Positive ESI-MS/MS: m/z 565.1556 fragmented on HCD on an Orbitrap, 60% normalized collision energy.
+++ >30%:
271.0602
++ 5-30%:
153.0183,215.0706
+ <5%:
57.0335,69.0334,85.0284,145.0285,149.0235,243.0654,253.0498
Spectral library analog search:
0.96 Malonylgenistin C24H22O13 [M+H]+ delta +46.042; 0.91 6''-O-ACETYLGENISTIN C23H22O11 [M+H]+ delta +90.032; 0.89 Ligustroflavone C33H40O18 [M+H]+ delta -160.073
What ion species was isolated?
[M+H]+
Which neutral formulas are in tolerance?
C26H28O14 (+0.7 ppm), C23H32Cl2F2N6S2 (+1.5 ppm), C22H32F4O8S2 (+1.5 ppm), C33H21N6O2P (+3.5 ppm); 380 CHNOPSFCl formulas within 5 ppm
Formula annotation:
C26H28O14
Which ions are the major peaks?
271.0602 C15H11O5+, 243.0654 C14H11O4+, 153.0183 C7H5O4+, 149.0235 C8H5O3+
Identify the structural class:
Isoflavonoid O-glycosides
Give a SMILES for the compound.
O1C(COC2OCC(O)(CO)C2O)C(O)C(O)C(O)C1Oc1cc(O)c2c(=O)c(-c3ccc(O)cc3)coc2c1
Best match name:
Ambocin
